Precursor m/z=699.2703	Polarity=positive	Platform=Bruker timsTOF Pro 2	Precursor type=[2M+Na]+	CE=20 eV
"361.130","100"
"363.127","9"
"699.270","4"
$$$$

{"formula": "C17H23ClN2O3"}
